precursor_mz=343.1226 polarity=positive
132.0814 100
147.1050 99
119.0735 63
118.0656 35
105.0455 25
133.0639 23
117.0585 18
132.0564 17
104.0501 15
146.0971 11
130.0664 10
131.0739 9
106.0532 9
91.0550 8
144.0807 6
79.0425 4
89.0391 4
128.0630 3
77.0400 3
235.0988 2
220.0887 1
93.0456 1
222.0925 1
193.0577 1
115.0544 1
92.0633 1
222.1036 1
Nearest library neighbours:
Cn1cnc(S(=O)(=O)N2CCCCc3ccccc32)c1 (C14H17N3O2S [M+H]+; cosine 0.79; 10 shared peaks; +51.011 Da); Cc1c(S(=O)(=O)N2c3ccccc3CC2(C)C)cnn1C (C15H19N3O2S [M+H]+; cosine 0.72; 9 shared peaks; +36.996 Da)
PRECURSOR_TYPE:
[M+H]+
Candidate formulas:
C17H15F5N2 (-0.6 ppm), C17H18N4O2S (+0.8 ppm), C10H18F3N6O2P (-8.1 ppm), C14H22N4O2S2 (-9.0 ppm); 78 CHNOPSFCl formulas within 10 ppm
Chemical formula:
C17H18N4O2S
Which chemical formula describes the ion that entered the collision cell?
C17H19N4O2S+
Fragment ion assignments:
147.1050 C10H13N+; 132.0814 C9H10N+; 119.0735 C8H9N+
Hallmark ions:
91.0550 = benzyl/tropylium
What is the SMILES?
N(c1ccc2[nH]ncc2c1)S(=O)(=O)c1ccc2c(c1)N(C)CCC2
MS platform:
Bruker timsTOF Pro 2
Collision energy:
60 eV
Collision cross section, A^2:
178.5
